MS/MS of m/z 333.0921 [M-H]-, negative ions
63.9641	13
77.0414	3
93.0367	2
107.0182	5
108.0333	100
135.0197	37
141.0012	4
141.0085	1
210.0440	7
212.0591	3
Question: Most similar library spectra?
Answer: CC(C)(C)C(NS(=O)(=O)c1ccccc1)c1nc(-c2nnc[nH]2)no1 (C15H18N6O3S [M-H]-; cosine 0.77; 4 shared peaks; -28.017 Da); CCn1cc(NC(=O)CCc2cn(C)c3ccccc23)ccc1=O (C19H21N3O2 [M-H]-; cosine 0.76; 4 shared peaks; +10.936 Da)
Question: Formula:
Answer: C16H18N2O4S
Question: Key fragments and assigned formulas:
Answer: 210.0440 C12H6N2O2-; 135.0197 C6H3N2O2-; 108.0333 C5H4N2O-; 107.0182 C3H7O2S-; 63.9641 O2S-
Question: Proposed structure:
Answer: c1(S(=O)(=O)C(C)C)ccccc1C(=O)Nc1ccc(OC)nc1
Question: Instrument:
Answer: Bruker timsTOF Pro 2
Question: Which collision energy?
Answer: 60 eV
Question: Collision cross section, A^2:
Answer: 178.1
